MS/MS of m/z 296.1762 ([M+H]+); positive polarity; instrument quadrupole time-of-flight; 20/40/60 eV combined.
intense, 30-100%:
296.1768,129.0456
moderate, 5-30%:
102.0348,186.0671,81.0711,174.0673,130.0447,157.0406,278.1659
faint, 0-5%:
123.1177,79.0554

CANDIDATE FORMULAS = C10H23ClFN7 (+0.6 ppm), C18H21N3O (+1.6 ppm), C15H22FN3O2 (-2.3 ppm), C17H26ClNO (-4.6 ppm), C15H25N3OS (-9.9 ppm); 16 CHNOPSFCl formulas within 10 ppm
FORMULA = C18H21N3O
FRAGMENTS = 186.0671 C10H8N3O+, 174.0673 C9H8N3O+, 157.0406 C9H5N2O+, 129.0456 C8H5N2+, 81.0711 C6H9+
GROUPS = amide, benzene ring, piperidine
SMILES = O=C(c1cnc2ccccc2n1)N1CCCC2CCCCC21
